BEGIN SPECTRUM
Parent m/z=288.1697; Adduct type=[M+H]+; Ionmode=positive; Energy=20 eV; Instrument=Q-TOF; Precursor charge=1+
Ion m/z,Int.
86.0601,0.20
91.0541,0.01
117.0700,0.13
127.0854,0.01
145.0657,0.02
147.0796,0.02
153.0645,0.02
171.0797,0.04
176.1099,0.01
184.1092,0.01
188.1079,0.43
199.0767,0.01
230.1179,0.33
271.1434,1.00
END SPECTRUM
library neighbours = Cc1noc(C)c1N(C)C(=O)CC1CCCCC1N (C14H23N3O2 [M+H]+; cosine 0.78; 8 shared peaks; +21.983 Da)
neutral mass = 287.1634
formula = C16H21N3O2
fragments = 271.1434 C16H19N2O2+, 117.0700 C9H9+, 86.0601 C4H8NO+
neutral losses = H3N (ammonia) to 271.1434
smiles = c1ccccc1C(N)CCC(=O)N(C)c1c(C)noc1C
